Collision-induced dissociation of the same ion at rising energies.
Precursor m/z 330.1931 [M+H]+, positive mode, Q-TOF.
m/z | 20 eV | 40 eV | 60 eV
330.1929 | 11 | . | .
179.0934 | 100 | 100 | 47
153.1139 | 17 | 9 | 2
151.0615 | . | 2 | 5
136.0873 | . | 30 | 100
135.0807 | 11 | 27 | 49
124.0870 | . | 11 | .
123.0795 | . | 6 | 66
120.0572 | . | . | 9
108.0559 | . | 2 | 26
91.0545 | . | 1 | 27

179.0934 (C8H11N4O+) rules the low-energy spectrum, and 136.0873 (C7H10N3+) rules the high-energy one.
Formula: C17H23N5O2
Name: 1-[(4-methoxy-3-methylphenyl)methyl]-3-(2-{5H,6H,7H-pyrrolo[2,1-c][1,2,4]triazol-3-yl}ethyl)urea
Smiles: COc1ccc(CNC(=O)NCCc2nnc3n2CCC3)cc1C
